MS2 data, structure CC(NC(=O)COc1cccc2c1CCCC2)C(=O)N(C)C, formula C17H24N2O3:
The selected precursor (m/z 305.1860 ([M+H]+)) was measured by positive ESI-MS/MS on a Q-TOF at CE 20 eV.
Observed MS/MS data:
# HIGH, over 30%
232.134 [C14H18NO2+]
# MID, 5 to 30%
161.096 [C11H13O+], 260.128 [C15H18NO3+]
# LOW, up to 5%
189.091 [C12H13O2+]
